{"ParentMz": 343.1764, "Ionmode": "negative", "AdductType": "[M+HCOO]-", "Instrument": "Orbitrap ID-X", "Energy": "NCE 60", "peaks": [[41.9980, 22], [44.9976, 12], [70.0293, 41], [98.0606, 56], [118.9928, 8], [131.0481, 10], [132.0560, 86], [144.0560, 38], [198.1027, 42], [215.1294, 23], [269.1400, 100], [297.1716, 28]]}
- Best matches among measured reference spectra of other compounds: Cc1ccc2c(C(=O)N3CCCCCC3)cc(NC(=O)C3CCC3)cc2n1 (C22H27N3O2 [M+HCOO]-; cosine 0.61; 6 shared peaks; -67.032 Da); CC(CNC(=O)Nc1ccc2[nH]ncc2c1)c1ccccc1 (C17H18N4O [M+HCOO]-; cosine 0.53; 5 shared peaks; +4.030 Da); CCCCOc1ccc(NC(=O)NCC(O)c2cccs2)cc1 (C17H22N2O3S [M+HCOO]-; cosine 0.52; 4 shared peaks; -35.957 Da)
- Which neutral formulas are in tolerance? C14H28F2O2S (+1.3 ppm), C9H26N6O3S (-1.7 ppm), C17H22N4O (-3.9 ppm), C10H27N4O4P (+4.0 ppm); 11 CHNOPSFCl formulas within 5 ppm
- Formula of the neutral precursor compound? C17H22N4O
- Losses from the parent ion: CH2O2 (formic acid from the adduct) to 297.1716
- Which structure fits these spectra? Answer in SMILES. O=C(NC1CCN(c2nc3ccccc3[nH]2)CC1)C1CCC1
